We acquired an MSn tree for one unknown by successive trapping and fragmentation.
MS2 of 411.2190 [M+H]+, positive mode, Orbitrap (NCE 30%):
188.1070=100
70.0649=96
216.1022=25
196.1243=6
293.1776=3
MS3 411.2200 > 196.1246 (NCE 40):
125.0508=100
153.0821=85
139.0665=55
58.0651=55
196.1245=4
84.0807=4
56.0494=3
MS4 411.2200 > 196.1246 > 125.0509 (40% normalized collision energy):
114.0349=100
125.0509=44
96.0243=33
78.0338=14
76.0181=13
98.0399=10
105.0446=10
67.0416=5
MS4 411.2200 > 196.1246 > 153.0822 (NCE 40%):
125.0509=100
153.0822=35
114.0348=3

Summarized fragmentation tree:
C23H28FN4O2+ -(C13H13NO2)-> C10H15FN3+ -(C4H9N)-> C6H6FN2+
C23H28FN4O2+ -(C13H13NO2)-> C10H15FN3+ -(C2H5N)-> C8H10FN2+
Which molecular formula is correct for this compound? C23H27FN4O2
SMILES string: O=C(C1CCCN1C(=O)Cc1ccccc1)N1CCCN(c2ncccc2F)CC1
